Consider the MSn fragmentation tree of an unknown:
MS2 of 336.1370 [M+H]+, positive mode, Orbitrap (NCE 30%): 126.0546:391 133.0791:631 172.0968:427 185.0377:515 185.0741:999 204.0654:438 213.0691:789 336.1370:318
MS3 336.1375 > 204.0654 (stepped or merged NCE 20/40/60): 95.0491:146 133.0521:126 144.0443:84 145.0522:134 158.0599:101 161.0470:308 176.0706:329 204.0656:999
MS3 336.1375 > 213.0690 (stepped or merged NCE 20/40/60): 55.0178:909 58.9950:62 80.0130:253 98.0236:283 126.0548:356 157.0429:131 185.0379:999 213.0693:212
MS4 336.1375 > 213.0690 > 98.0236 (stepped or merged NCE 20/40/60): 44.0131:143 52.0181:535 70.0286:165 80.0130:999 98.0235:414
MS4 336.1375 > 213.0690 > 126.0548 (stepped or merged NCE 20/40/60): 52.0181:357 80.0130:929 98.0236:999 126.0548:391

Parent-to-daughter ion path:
C16H22N3O3S+ -(C5H12N2S)-> C11H10NO3+
C16H22N3O3S+ -(C7H9NO)-> C9H13N2O2S+ -(C5H9NS)-> C4H4NO2+
C16H22N3O3S+ -(C7H9NO)-> C9H13N2O2S+ -(C3H5NS)-> C6H8NO2+
formula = C16H21N3O3S
smiles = CCN=C1SC(C(=O)Nc2ccccc2OC)CC(=O)N1CC
name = 3-ethyl-2-(ethylimino)-N-(2-methoxyphenyl)-4-oxo-1,3-thiazinane-6-carboxamide
